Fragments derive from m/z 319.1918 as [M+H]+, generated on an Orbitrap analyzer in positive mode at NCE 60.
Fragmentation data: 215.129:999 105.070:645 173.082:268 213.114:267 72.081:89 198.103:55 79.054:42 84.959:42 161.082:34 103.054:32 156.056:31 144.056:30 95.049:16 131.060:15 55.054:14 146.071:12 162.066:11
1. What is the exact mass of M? 318.1844
2. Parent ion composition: C20H23N4+
3. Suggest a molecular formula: C20H22N4
4. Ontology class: Organoheterocyclic compounds > Diazanaphthalenes > Benzodiazines
5. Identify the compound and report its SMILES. CC(Nc1nc(N2CCCC2)nc2ccccc12)c1ccccc1
6. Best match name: importazole
